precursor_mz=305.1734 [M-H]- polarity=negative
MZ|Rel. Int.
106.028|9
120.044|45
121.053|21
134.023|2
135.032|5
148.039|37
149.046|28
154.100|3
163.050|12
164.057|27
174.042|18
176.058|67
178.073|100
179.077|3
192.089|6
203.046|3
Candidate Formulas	C16H25F3O2 (0.0 ppm), C14H22N6O2 (+0.8 ppm), C12H27N4O3P (-4.6 ppm), C15H31O2PS (+8.0 ppm); 19 CHNOPSFCl formulas within 10 ppm
Formula	C14H22N6O2
Precursor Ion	C14H21N6O2-
Fragments	178.073 C7H8N5O-; 176.058 C7H6N5O-; 164.057 C6H6N5O-; 149.046 C6H5N4O-; 121.053 C5H5N4-
Rdbe	7
Groups	amide, pyrazole, pyrimidine
Smiles	CCN(CC(=O)NC(C)(C)C)c1nc2c(cnn2C)c(=O)[nH]1
Instrument	Bruker timsTOF Pro 2
Collision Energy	60 eV
Ccs	173.9
